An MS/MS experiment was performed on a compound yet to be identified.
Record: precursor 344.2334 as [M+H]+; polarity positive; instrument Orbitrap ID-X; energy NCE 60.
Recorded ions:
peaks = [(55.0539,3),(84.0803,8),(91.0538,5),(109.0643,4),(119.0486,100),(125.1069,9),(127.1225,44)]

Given [M+H]+, one obtains M = 344.2334 - 1.0073 = 343.2261 Da.
Searched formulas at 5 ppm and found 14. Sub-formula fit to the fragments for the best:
C20H29N3O2 +0.4 ppm, 100%
C17H30FN3O3 -2.9 ppm, 42%
C13H26FN9O +4.9 ppm, 100%
Parsimony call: C20H29N3O2 (+0.4 ppm, RDBE 8) beats C13H26FN9O, which covers the fragments equally but needs more heteroatom kinds.
Fragment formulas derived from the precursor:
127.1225 C7H15N2+, loss of C13H15NO2
125.1069 C7H13N2+, loss of C13H17NO2
119.0486 C8H7O+, loss of C12H23N3O
109.0643 C7H9O+, loss of C13H21N3O
91.0538 C7H7+, loss of C13H23N3O2
84.0803 C5H10N+, loss of C15H20N2O2
So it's Cc1ccc(C(=O)NC(C(=O)N2CCN3CCCC3C2)C(C)C)cc1, which fits C20H29N3O2.
